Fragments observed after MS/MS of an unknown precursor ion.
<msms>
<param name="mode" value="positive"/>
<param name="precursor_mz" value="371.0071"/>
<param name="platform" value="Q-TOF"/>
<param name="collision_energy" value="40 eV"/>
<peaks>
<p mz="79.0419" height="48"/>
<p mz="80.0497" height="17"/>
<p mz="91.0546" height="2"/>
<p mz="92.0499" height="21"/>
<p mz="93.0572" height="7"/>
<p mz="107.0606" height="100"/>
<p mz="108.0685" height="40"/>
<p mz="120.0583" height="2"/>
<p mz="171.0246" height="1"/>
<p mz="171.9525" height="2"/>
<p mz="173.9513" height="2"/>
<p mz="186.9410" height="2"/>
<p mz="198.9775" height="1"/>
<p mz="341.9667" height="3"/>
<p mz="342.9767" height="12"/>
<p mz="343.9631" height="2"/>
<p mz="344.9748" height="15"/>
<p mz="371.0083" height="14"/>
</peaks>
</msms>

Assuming [M+H]+, what neutral mass results? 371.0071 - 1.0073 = 369.9998 Da.
Elemental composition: C14H15BrN2O3S, +3.1 ppm, RDBE 8.
Main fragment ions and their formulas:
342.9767 C12H12BrN2O3S+, loss of ethylene (C2H4)
108.0685 C6H8N2+, loss of C8H8BrO3S
107.0606 C6H7N2+, loss of C8H9BrO3S
93.0572 C6H7N+, loss of C8H9BrNO3S
92.0499 C6H6N+, loss of C8H10BrNO3S
80.0497 C5H6N+, loss of C9H10BrNO3S
79.0419 C5H5N+, loss of C9H11BrNO3S
Substructure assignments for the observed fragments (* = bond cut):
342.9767 *Oc1cc(S(=O)(=O)NCc2cccnc2)ccc1Br
108.0685 *NCc1cccnc1
107.0606 *NCc1cccnc1
93.0572 *Cc1cccnc1
Annotation: c1c(S(=O)(=O)NCc2cccnc2)ccc(Br)c1OCC, C14H15BrN2O3S
